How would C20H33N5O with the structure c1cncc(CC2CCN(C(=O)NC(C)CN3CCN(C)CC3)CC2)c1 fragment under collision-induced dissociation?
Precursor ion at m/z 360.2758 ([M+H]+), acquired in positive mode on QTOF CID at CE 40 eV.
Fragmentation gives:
strong (>30%): 184.146 [C9H18N3O+] 260.176 [C15H22N3O+]
medium (5-30%): 127.088 [C6H11N2O+] 202.135 [C12H16N3+] 203.120 [C12H15N2O+]
weak (<5%): 84.082 [C5H10N+] 92.050 [C6H6N+] 141.140 [C8H17N2+] 177.140 [C11H17N2+] 182.130 [C9H16N3O+]
CCS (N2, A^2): 190.8
